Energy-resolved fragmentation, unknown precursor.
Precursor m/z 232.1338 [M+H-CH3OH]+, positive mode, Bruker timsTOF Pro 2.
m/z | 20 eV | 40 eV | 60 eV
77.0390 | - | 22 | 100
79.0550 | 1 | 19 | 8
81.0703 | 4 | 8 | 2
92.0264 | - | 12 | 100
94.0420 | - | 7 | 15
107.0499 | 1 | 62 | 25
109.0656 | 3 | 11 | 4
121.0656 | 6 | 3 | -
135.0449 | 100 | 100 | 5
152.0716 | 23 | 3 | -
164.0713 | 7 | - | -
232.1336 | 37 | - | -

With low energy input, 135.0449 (C8H7O2+) is the prominent product ion; with high energy input, 77.0390 (C6H5+) is.
- Fragment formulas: 152.0716 C8H10NO2+; 135.0449 C8H7O2+; 109.0656 C7H9O+; 107.0499 C7H7O+; 94.0420 C6H6O+; 92.0264 C6H4O+; 79.0550 C6H7+; 77.0390 C6H5+
- Provide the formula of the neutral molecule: C15H21NO3
- Tentative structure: COc1cccc(C(=O)NCCC2(OC)CCC2)c1
